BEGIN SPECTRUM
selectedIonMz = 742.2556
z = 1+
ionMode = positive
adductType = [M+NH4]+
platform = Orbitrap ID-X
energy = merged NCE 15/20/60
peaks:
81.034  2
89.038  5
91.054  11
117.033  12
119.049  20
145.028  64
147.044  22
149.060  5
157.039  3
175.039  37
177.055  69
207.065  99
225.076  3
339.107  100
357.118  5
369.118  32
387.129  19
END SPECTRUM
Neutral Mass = 724.2215
Precursor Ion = C33H44NO18+
Fragments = 339.107 C16H19O8+; 207.065 C11H11O4+; 177.055 C10H9O3+
Formula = C33H40O18
Np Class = Shikimates and Phenylpropanoids > Phenylpropanoids (C6-C3) > Cinnamic acids and derivatives
Groups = ester; phenol; alcohol; methoxy; glycoside; benzene ring
Smiles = COc1cc(C=CC(=O)OC2C(OC(=O)C=Cc3cc(OC)c(O)c(OC)c3)OC(COC3OC(CO)C(O)C(O)C3O)C(O)C2O)ccc1O
Name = 1-Sinapoyl-2-feruloylgentiobiose
